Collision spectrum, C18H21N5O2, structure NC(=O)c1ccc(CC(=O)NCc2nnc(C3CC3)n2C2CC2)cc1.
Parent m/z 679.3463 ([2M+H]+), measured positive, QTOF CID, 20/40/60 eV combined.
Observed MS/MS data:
145.0290 4 "C9H5O2+" / 162.1031 6 "C9H12N3+" / 179.1297 15 "C9H15N4+" / 323.1522 12 "C18H19N4O2+" / 340.1780 100 "C18H22N5O2+"
